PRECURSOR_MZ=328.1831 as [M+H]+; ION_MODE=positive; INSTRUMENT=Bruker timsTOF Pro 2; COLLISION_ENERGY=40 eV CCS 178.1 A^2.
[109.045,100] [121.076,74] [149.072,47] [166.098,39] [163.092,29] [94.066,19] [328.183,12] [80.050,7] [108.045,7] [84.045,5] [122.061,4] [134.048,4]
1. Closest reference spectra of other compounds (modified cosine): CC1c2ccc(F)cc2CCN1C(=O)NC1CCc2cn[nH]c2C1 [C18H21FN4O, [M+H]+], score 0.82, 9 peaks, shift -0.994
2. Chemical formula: C19H22FN3O
3. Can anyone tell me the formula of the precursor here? C19H23FN3O+
4. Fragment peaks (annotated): 166.098 C8H12N3O+; 163.092 C11H12F+; 149.072 C8H9N2O+; 121.076 C7H9N2+; 109.045 C7H6F+; 108.045 C6H6NO+; 94.066 C6H8N+; 84.045 C4H6NO+
5. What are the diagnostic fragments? 109.045 = fluorobenzyl
6. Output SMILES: Cn1cc(C2CC2C(=O)NC2(c3ccc(F)cc3)CCCC2)cn1
